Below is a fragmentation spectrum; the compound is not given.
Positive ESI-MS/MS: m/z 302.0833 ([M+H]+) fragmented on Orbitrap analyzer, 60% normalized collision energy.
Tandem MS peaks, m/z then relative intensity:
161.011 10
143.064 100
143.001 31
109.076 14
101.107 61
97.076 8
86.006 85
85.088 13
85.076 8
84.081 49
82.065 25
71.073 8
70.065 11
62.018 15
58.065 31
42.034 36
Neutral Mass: 301.0764
Fragments: 143.064 C6H11N2S+, 101.107 C5H13N2+, 86.006 C3H4NS+, 84.081 C5H10N+, 42.034 C2H4N+
Formula: C11H16ClN5OS
Groups: amide, tertiary amine, piperazine, pyrazole, aryl chloride
Name: 4-chloro-1-methyl-N-[(4-methyl-1-piperazinyl)carbothioyl]-1H-pyrazole-3-carboxamide
Smiles: CN1CCN(C(=S)NC(=O)c2nn(C)cc2Cl)CC1
